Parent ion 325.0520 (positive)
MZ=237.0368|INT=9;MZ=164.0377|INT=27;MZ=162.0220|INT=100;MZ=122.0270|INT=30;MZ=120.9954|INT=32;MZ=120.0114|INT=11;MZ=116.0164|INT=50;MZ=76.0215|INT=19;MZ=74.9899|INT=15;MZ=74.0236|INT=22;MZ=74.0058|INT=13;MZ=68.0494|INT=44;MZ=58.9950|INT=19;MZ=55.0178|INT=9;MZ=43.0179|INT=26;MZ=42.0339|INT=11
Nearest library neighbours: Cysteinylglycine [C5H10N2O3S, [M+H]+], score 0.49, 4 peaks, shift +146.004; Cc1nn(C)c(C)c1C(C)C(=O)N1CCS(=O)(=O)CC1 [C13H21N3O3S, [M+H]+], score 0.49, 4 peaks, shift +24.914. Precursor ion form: [M+H]+. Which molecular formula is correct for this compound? C10H16N2O6S2. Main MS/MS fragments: 164.0377 C5H10NO3S+; 162.0220 C5H8NO3S+; 122.0270 C3H8NO2S+; 116.0164 C4H6NOS+; 68.0494 C4H6N+. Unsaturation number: 4. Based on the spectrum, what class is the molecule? Amino acids, peptides, and analogues. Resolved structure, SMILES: CC(=O)NC(CSSCC(NC(C)=O)C(=O)O)C(=O)O. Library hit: N,N'-Diacetyl-L-cystine. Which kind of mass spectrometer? Orbitrap ID-X, MSn scans merged into one pseudo-MS2. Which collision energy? NCE 20/30/40/60 merged.
